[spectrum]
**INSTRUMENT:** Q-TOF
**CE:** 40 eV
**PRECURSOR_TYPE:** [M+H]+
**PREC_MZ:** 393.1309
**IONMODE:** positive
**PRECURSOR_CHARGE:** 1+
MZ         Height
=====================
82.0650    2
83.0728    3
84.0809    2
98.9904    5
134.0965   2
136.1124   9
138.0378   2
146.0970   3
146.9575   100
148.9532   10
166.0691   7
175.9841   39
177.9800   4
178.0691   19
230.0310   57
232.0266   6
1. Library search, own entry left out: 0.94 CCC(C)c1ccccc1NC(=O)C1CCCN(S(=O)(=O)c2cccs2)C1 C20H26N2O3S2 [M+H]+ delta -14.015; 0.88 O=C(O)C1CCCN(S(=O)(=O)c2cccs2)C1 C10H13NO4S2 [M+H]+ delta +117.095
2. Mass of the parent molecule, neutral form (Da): 392.1228
3. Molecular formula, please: C19H24N2O3S2
4. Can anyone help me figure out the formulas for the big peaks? 230.0310 C9H12NO2S2+, 175.9841 C5H6NO2S2+, 146.9575 C4H3O2S2+, 136.1124 C9H14N+, 83.0728 C5H9N+
5. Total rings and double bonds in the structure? 9
6. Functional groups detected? amide; sulfonamide; benzene ring; piperidine; thiophene
7. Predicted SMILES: CC(C)c1ccccc1NC(=O)C1CCCN(S(=O)(=O)c2cccs2)C1
